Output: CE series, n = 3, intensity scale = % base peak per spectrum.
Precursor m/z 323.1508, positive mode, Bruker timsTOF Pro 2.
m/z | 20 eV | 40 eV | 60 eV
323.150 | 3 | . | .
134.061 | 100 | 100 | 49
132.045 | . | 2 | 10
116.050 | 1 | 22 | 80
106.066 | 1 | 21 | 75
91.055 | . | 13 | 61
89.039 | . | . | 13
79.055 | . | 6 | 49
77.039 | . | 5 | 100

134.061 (C8H8NO+) dominates at low energy and 77.039 (C6H5+) at high energy.
Ion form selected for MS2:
[M+H]+
Fragment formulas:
134.061 C8H8NO+; 132.045 C8H6NO+; 116.050 C8H6N+; 106.066 C7H8N+; 91.055 C7H7+; 89.039 C7H5+; 79.055 C6H7+; 77.039 C6H5+
Elemental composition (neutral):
C18H18N4O2
What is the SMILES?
CNc1ccccc1C(=O)N1CCC(Oc2ccc(C#N)cn2)C1
